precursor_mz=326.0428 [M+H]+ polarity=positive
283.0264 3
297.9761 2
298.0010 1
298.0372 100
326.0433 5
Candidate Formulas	C13H9F6NS (-1.4 ppm), C15H7F4NO3 (-2.1 ppm), C8H13ClFN7S2 (+2.7 ppm), C13H7ClF3N5 (+4.0 ppm); 48 CHNOPSFCl formulas within 5 ppm
Formula	C13H7ClF3N5
Smiles	FC(F)(F)c1cc(-c2cncc(-c3nn[nH]n3)c2)ccc1Cl
Instrument	Orbitrap ID-X
Collision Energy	NCE 20%
